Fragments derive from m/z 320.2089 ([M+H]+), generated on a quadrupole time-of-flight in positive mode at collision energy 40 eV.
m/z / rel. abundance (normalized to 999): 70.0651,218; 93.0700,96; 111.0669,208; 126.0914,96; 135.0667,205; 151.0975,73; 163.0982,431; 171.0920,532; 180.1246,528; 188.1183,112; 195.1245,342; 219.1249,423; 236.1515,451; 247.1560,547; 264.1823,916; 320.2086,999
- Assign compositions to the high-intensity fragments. 264.1823 C13H22N5O+; 247.1560 C13H19N4O+; 180.1246 C8H14N5+
- Loss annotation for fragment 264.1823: C3H4O
- What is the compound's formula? C16H25N5O2
- SMILES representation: CCC(=O)N1CCC(Nc2nccc(NC3CCCOC3)n2)C1
